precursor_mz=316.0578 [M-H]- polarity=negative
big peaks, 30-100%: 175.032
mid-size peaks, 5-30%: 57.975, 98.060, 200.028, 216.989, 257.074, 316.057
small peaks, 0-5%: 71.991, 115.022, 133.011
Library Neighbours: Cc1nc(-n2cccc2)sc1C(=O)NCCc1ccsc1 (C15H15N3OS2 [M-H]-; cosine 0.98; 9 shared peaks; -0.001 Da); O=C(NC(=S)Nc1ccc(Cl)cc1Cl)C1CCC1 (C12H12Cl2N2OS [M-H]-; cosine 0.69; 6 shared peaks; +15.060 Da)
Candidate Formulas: C14H11N3O6 (+0.9 ppm), C15H15N3OS2 (-1.8 ppm), C11H12FN3O7 (-2.7 ppm), C17H10F3NO2 (-4.1 ppm); 33 CHNOPSFCl formulas within 5 ppm
Formula: C15H15N3OS2
Smiles: O=C(NC(=S)Nc1nc(-c2ccccc2)cs1)C1CCC1
Name: N-[(4-phenyl-1,3-thiazol-2-yl)carbamothioyl]cyclobutanecarboxamide
Instrument: Orbitrap ID-X
Collision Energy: NCE 20
